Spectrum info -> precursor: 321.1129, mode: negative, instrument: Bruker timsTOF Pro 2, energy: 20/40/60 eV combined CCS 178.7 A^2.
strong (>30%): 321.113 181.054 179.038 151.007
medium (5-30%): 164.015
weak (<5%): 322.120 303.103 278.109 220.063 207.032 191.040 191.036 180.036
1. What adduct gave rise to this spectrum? [M-H]-
2. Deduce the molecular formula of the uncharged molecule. C15H19ClN4O2
3. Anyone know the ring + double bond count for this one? 8
4. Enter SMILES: N(c1ccc(Cl)cc1NC(=O)CN1CCCNC1=O)C1CC1
